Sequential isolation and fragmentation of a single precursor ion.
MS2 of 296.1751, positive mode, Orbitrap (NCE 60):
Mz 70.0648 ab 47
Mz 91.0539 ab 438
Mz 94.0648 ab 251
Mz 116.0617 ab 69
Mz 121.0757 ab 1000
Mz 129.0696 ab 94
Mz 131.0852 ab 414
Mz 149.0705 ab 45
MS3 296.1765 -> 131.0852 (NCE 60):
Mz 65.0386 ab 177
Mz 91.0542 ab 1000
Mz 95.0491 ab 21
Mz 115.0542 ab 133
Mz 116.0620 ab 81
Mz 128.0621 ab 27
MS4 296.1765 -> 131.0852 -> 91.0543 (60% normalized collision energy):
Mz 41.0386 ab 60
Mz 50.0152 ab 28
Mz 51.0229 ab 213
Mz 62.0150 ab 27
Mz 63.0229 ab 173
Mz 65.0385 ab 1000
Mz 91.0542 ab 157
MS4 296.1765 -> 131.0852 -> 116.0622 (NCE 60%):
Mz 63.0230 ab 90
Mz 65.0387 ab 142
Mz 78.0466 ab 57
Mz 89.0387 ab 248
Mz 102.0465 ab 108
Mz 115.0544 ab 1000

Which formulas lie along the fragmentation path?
C18H22N3O+ -(C8H11N3O)-> C10H11+ -(C3H4)-> C7H7+
C18H22N3O+ -(C8H11N3O)-> C10H11+ -(CH3)-> C9H8+
1. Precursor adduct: [M+H]+
2. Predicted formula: C18H21N3O
3. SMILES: c1ccccc1C1CCCN1C(=O)C1CCc2[nH]ncc2C1
